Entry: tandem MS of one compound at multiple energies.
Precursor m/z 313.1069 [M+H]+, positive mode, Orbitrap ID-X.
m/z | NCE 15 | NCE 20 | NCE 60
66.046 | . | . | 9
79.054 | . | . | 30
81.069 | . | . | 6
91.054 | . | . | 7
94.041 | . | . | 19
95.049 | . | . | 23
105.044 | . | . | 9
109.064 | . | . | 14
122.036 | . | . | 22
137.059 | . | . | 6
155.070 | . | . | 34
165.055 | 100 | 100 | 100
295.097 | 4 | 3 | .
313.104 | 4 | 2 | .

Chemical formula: C18H16O5. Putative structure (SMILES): COc1ccc(C(=O)CC2OC(=O)c3ccccc32)cc1OC.
